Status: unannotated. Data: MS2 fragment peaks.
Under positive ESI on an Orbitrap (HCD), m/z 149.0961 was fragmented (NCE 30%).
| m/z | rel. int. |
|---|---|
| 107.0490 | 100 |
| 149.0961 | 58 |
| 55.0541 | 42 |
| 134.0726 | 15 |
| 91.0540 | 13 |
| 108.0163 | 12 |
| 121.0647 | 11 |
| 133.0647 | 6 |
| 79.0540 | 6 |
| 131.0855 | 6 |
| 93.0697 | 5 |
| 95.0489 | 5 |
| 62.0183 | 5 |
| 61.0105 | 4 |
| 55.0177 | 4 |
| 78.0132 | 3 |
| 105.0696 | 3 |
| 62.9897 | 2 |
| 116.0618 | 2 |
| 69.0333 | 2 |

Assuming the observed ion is [M+H]+, M is 149.0961 - 1.0073 = 148.0888 Da.
Nothing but C10H12O fits inside 5 ppm (+0.1 ppm off, RDBE 5).
Identify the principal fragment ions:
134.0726 C9H10O+, loss of a methyl radical (CH3)
133.0647 C9H9O+, loss of CH4
121.0647 C8H9O+, loss of ethylene (C2H4)
107.0490 C7H7O+, loss of propene (C3H6)
91.0540 C7H7+, loss of C3H6O
Suggested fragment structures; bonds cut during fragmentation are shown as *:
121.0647 *C(*)c1cccc(=O)cc1
107.0490 *c1cccc(=O)cc1
What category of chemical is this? Tropones
Natural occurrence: Etlingera elatior, Alpinia zerumbet
The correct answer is Nezukone, C10H12O, SMILES CC(C)c1cccc(=O)cc1.
